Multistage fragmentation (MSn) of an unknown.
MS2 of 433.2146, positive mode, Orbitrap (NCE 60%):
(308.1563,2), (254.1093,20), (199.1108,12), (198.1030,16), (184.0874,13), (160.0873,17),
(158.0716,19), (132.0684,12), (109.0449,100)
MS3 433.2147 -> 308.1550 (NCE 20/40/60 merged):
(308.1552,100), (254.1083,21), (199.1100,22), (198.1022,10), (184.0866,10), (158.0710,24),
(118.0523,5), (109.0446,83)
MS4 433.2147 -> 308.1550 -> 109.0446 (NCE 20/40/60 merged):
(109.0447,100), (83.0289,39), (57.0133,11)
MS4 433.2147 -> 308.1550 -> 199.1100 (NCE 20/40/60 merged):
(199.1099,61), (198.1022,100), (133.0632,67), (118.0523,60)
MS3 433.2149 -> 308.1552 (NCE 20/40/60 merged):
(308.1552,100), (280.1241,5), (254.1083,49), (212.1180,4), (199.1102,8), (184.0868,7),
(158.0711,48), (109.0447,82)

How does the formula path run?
C24H26FN6O+ -(C5H7N3O)-> C19H19FN3+ -(C12H13N3)-> C7H6F+
C24H26FN6O+ -(C5H7N3O)-> C19H19FN3+ -(C7H6F)-> C12H13N3+
- Adduct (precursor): [M+H]+
- Composition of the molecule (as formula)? C24H25FN6O
- Proposed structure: CN(c1nccc(=O)[nH]1)C1CCN(c2nc3ccccc3n2Cc2ccc(F)cc2)CC1
- Chemical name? Mizolastine
